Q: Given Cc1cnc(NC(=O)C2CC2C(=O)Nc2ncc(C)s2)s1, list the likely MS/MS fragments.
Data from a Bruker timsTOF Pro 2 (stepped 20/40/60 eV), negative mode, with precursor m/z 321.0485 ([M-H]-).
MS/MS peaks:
109.040, 3.4 C5H5N2O-
112.010, 2.3 C4H4N2S-
113.018, 55.0 C4H5N2S-
135.020, 5.2
147.056, 3.0
161.036, 4.8
167.028, 12.2 C7H7N2OS-
174.043, 8.7
175.052, 4.5
181.043, 3.1 C8H9N2OS-
192.000, 4.5 C8H4N2O2S-
207.023, 33.2 C9H7N2O2S-
249.047, 25.8
321.049, 100.0 C13H13N4O2S2-
Ion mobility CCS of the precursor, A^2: 182.7
